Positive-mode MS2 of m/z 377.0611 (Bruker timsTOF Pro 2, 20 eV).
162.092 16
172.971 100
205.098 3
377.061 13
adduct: [M+H]+
formula: C16H17BrN4O2
fragments: 205.098 C11H13N2O2+, 172.971 C5H6BrN2+, 162.092 C10H12NO+
groups: methoxy; urea; pyridine; aryl bromide
smiles: COc1ccc(C(NC(=O)Nc2ccncc2Br)C2CC2)cn1
name: 1-(3-bromopyridin-4-yl)-3-[cyclopropyl(6-methoxypyridin-3-yl)methyl]urea
